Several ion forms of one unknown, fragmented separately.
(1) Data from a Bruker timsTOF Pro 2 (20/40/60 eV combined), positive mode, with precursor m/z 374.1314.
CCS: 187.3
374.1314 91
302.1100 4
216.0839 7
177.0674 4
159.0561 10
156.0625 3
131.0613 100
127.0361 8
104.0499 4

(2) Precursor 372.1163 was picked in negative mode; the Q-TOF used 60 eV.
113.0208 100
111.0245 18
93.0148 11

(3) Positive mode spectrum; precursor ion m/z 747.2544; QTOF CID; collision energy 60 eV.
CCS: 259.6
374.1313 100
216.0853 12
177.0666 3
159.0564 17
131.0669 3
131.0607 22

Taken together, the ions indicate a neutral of 373.1241 from 374.1314 as [M+H]+; 373.1236 from 372.1163 as [M-H]-; 373.1236 from 747.2544 as [2M+H]+.
formula	C19H17F2N3O3
fragments	from the [M-H]- precursor, 113.0208 C6H3F2-; 93.0148 C6H2F-
smiles	O=C(O)CCN(Cc1cccc(F)c1F)C(=O)Cc1c[nH]c2ncccc12
